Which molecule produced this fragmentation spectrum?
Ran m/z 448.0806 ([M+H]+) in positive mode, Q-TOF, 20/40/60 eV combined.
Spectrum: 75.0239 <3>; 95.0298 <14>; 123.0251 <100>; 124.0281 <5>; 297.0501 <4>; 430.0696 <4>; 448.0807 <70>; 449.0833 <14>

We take [M+H]+, so the intact neutral weighs 448.0806 - 1.0073 = 447.0733 Da.
Formula: C20H18FN3O4S2, +2.3 ppm, RDBE 13 (one of 316 candidates at 10 ppm).
My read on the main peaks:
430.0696 C20H17FN3O3S2+, loss of water (H2O)
297.0501 C16H10FN2OS+, loss of C4H9NO3S
123.0251 C7H4FO+, loss of C13H15N3O3S2
95.0298 C6H4F+, loss of C14H15N3O4S2
Substructures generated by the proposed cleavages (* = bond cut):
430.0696 *CCN(CC*)S(=O)(=O)c1ccc(-c2csc(NC(=O)c3ccccc3F)n2)cc1
297.0501 *c1ccc(-c2csc(NC(=O)c3ccccc3F)n2)cc1
123.0251 *C(=O)c1ccccc1F
95.0298 *c1ccccc1F
This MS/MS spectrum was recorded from O=C(Nc1nc(-c2ccc(S(=O)(=O)N3CCOCC3)cc2)cs1)c1ccccc1F, which has the formula C20H18FN3O4S2.
